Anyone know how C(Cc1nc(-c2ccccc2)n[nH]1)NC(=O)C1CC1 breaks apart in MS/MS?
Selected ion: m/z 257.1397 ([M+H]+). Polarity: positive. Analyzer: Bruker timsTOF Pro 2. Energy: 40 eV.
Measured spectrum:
69.0340 / 7
104.0501 / 7
119.0609 / 7
160.0878 / 17
172.0877 / 100
189.1143 / 14
Ion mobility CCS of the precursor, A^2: 159.1
